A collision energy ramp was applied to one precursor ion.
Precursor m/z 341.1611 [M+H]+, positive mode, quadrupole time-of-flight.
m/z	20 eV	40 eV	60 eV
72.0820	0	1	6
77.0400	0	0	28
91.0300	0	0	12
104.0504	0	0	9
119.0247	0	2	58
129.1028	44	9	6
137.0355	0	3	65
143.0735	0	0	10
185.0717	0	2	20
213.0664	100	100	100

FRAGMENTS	213.0664 C12H9N2O2+; 185.0717 C11H9N2O+; 137.0355 C6H5N2O2+; 129.1028 C6H13N2O+; 119.0247 C6H3N2O+; 91.0300 C5H3N2+; 77.0400 C6H5+
FORMULA	C18H20N4O3
SMILES	O=C(NCC(=O)N1CCCC1)Nc1ccnc(Oc2ccccc2)c1
